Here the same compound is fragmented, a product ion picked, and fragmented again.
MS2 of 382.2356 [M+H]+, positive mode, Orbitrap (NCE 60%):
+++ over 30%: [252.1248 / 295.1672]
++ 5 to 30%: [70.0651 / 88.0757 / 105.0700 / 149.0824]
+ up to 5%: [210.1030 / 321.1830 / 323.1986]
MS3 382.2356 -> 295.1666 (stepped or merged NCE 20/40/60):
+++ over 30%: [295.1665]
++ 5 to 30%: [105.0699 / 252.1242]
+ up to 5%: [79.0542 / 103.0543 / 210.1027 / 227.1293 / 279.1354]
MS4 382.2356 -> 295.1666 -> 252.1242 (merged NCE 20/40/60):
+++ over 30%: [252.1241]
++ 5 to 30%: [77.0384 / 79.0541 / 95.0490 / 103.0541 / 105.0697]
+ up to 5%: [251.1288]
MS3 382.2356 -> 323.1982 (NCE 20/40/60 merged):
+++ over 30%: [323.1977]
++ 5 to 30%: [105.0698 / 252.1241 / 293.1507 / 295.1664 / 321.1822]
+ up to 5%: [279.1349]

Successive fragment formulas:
C20H28N7O+ -(C4H9NO)-> C16H19N6+ -(C2H5N)-> C14H14N5+
C20H28N7O+ -(C2H5NO)-> C18H23N6+
Formula: C20H27N7O
Smiles: Cc1ccc(Nc2nc(N3CCN(CCO)CC3)nc3c2cnn3C)cc1C
